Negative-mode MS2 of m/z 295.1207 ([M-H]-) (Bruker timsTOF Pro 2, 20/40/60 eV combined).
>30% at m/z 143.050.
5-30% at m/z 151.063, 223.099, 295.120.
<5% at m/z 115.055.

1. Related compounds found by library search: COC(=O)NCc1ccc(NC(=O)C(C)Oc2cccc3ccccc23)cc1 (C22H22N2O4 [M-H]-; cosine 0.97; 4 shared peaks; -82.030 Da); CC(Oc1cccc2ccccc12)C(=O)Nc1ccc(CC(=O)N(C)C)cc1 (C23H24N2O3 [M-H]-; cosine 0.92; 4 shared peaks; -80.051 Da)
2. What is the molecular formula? C16H16N4O2
3. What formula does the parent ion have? C16H15N4O2-
4. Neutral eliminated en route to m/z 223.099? C3H4O2
5. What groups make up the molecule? amide, benzene ring
6. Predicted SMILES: CC(Oc1cccc2ccccc12)C(=O)Nc1ncnn1C
7. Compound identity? N-(1-methyl-1H-1,2,4-triazol-5-yl)-2-(naphthalen-1-yloxy)propanamide
